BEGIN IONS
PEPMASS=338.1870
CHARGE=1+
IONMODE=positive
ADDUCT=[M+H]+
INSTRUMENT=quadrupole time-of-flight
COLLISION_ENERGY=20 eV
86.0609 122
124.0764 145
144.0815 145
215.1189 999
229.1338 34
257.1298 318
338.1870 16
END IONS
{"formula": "C20H23N3O2", "smiles": "Cc1cccc2c(CC(=O)N3CCOCC3c3cccn3C)c[nH]c12", "name": "2-(7-methyl-1H-indol-3-yl)-1-[3-(1-methyl-1H-pyrrol-2-yl)morpholin-4-yl]ethan-1-one"}
